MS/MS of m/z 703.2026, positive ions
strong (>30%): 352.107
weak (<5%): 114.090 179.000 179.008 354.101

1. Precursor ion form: [2M+H]+
2. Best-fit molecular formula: C16H18ClN3O4
3. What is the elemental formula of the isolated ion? C32H37Cl2N6O8+
4. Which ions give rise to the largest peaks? 179.000 C8H4ClN2O+
5. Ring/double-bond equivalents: 9
6. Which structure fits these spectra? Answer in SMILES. O=C(O)CCN(CC1CCCO1)C(=O)c1cnn2cccc(Cl)c12
7. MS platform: Bruker timsTOF Pro 2
8. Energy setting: 20 eV
9. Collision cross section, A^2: 244.2
